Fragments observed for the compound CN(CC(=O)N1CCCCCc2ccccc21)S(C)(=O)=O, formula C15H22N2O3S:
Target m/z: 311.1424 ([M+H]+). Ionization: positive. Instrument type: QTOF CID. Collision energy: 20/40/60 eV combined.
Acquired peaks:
    78.9853	2 CH3O2S+
    91.0546	6 C7H7+
    106.0657	22 C7H8N+
    118.0657	6 C8H8N+
    122.0276	58 C3H8NO2S+
    124.0245	4
    130.0659	3 C9H8N+
    134.0607	11 C8H8NO+
    162.1284	18 C11H16N+
    174.1284	3 C12H16N+
    190.1235	46 C12H16NO+
    200.1073	2 C13H14NO+
    233.1654	23 C14H21N2O+
    268.1008	32 C13H18NO3S+
    270.0985	2
    311.1432	100 C15H23N2O3S+
Ion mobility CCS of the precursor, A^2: 167.7
